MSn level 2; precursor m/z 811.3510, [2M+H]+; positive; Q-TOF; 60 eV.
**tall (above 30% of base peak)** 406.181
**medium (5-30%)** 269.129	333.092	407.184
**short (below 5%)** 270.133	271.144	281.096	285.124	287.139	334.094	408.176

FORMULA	C20H27N3O4S
RDBE	9
SMILES	CCN(CC)S(=O)(=O)c1ccc2nc(O)cc(C(=O)N3CCCCCC3)c2c1
